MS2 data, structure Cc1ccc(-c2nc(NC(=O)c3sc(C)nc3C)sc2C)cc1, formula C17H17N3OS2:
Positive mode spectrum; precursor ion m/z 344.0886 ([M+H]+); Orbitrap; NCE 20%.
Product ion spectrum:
114.0369 10
140.0163 28
205.0793 4
231.0588 3
326.0778 4
344.0880 100
